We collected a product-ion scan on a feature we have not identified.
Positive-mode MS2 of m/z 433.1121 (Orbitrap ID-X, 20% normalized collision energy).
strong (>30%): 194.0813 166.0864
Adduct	[M+H]+
Neutral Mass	432.1049
Precursor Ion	C21H26BrN2O3+
Fragments	194.0813 C10H12NO3+, 166.0864 C9H12NO2+
Formula	C21H25BrN2O3
Rdbe	10
Groups	amide; alcohol; benzene ring; pyridine; piperidine; aryl bromide
Smiles	Cc1ccn(CC(C)(O)C(=O)N2CCC(c3ccc(Br)cc3)CC2)c(=O)c1
